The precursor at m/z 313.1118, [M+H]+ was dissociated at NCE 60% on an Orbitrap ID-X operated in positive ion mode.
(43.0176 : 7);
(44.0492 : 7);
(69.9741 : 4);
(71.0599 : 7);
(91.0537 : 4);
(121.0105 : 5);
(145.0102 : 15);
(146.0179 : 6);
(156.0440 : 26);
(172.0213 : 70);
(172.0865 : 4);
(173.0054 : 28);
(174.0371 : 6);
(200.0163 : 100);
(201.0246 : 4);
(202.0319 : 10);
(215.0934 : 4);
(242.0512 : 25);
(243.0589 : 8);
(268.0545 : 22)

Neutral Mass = 312.1045
Formula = C16H16N4OS
Precursor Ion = C16H17N4OS+
Name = N,N-dimethyl-N'-(2-methyl-4-oxo-6-phenylthieno[2,3-d]pyrimidin-3(4H)-yl)imidoformamide
Smiles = Cc1nc2sc(-c3ccccc3)cc2c(=O)n1N=CN(C)C
